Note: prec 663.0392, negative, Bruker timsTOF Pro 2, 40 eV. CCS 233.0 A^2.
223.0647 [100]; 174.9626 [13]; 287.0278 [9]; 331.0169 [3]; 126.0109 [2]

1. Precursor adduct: [2M-H]-
2. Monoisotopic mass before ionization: 332.0234
3. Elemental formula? C12H13ClN2O5S
4. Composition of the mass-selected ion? C24H25Cl2N4O10S2-
5. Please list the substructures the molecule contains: carboxylic acid; amide; sulfonamide; benzene ring; pyrrolidine; aryl chloride
6. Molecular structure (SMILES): O=C(N)C1CCCN1S(=O)(=O)c1ccc(C(=O)O)c(Cl)c1
7. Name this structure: 4-{[(2R)-2-carbamoylpyrrolidin-1-yl]sulfonyl}-2-chlorobenzoic acid
